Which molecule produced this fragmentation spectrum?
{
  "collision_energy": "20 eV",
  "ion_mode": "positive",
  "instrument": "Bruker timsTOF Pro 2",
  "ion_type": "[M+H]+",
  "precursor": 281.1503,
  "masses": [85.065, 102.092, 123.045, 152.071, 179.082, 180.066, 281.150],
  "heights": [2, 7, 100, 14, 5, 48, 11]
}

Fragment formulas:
180.066 C9H10NO3+, 179.082 C9H11N2O2+, 152.071 C8H10NO2+, 123.045 C7H7O2+, 102.092 C5H12NO+
What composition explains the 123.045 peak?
C7H7O2+
What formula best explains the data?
C14H20N2O4
Detected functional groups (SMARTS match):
amide; furan
Annotated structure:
Cc1cc(C(=O)NCC(=O)NC2(C)CCOC2)c(C)o1
